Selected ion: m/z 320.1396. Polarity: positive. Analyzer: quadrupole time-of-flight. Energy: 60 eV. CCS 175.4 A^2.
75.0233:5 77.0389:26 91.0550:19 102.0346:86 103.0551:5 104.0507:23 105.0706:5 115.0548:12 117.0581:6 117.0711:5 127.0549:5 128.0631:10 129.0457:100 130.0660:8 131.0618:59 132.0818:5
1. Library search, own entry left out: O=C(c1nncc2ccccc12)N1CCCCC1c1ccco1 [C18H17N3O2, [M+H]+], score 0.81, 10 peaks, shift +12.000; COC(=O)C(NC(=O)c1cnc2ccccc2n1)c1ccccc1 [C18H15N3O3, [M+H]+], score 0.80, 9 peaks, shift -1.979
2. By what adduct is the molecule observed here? [M+H]+
3. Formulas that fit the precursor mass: C19H17N3O2 (+0.8 ppm), C17H22NO3P (-4.4 ppm), C13H25ClF3NS (-7.9 ppm); 44 CHNOPSFCl formulas within 10 ppm
4. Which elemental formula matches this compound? C19H17N3O2
5. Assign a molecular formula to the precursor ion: C19H18N3O2+
6. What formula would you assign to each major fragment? 131.0618 C8H7N2+; 129.0457 C8H5N2+; 77.0389 C6H5+
7. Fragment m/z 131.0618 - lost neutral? C11H11NO2
8. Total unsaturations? 13
9. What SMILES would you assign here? O=C(c1cnc2ccccc2n1)N1CCOC(c2ccccc2)C1
